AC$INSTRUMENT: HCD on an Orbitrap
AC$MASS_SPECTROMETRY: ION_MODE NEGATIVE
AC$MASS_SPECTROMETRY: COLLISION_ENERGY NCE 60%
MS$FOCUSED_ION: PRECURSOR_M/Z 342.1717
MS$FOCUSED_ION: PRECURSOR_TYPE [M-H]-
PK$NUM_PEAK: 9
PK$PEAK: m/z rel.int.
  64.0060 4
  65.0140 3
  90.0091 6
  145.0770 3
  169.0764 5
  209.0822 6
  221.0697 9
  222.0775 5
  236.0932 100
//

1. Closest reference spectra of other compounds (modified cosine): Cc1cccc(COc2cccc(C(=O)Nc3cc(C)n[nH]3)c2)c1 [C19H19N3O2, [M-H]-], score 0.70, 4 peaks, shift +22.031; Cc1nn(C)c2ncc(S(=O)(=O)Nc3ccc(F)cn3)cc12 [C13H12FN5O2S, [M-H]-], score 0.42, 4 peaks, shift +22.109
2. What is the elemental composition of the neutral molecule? C21H21N5
3. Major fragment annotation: 236.0932 C13H10N5-, 222.0775 C12H8N5-, 221.0697 C12H7N5-, 209.0822 C12H9N4-
4. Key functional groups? aniline nitrogen, benzene ring, pyrazole, pyrimidine
5. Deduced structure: CCc1ccc(Nc2ncnc3c2cnn3Cc2ccc(C)cc2)cc1
